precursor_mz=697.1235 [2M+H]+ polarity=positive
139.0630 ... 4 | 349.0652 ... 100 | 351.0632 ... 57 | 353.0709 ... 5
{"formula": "C15H17BrN4O", "fragments": "139.0630 C5H7N4O+", "groups": "amide; benzene ring; pyrrolidine; aryl bromide", "smiles": "Cn1cnc(C(=O)N2CCCC2Cc2ccc(Br)cc2)n1", "name": "3-{2-[(4-bromophenyl)methyl]pyrrolidine-1-carbonyl}-1-methyl-1H-1,2,4-triazole", "instrument": "Bruker timsTOF Pro 2", "collision_energy": "40 eV", "ccs": "228.0"}
